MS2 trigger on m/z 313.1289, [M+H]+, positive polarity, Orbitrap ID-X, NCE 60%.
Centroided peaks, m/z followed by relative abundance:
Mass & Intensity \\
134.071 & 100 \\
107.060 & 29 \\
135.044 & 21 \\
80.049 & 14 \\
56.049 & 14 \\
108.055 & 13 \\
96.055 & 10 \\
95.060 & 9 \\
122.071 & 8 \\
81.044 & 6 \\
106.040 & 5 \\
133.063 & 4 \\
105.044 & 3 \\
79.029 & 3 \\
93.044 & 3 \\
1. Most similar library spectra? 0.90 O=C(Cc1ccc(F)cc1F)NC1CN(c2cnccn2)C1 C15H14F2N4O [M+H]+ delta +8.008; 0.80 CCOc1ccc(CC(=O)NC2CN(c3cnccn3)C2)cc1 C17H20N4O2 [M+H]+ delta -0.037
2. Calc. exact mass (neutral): 312.1222
3. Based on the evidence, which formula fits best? C16H16N4O3
4. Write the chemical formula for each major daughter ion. 135.044 C8H7O2+, 134.071 C7H8N3+, 107.060 C6H7N2+
5. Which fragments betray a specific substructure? 135.044 = methylenedioxybenzyl or methoxybenzoyl
6. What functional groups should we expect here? amide, benzene ring, pyrimidine
7. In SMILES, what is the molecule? O=C(Cc1ccc2c(c1)OCO2)N1CC(Nc2ccncn2)C1
